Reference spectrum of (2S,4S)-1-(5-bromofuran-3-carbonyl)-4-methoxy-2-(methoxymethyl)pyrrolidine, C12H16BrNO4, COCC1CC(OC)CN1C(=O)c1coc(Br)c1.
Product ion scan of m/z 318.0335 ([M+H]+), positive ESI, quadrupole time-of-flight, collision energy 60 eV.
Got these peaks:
strong (>30%): 116.9339 144.9287 172.9236
medium (5-30%): 130.9495
weak (<5%): 118.0666 157.9598
CCS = 160.6
